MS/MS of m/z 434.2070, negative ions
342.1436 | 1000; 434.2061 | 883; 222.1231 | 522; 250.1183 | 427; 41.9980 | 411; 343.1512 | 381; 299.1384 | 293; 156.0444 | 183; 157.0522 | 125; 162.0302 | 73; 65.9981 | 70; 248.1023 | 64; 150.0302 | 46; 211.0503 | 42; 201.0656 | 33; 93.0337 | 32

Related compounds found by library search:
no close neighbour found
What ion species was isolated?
[M-H]-
Formula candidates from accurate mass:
C20H32ClF6N (+3.5 ppm), C25H29N3O4 (-3.5 ppm), C19H34ClF4NO3 (-4.7 ppm); 55 CHNOPSFCl formulas within 5 ppm
Molecular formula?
C25H29N3O4
Note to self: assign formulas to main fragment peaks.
342.1436 C18H20N3O4-; 250.1183 C12H16N3O3-; 222.1231 C11H16N3O2-
Which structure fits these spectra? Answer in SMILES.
CC(C)OCCCN1CC2=C(C1=O)C(c1ccc(OCc3ccccc3)cc1)NC(=O)N2
MS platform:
Orbitrap ID-X, MSn scans merged into one pseudo-MS2
CE:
NCE 20/30/40/60 merged
